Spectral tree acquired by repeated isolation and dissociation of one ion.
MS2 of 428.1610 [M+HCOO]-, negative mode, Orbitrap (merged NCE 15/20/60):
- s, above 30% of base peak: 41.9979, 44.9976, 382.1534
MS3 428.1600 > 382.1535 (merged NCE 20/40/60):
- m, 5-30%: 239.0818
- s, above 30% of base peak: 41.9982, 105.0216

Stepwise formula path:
C25H22N3O4- -(CH2O2)-> C24H20N3O2-
- What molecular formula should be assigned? C24H21N3O2
- What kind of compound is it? Indoles and derivatives / Indoles
- Deduced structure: O=C(NCCc1c[nH]c2ccccc12)c1cc2occc2n1Cc1ccccc1
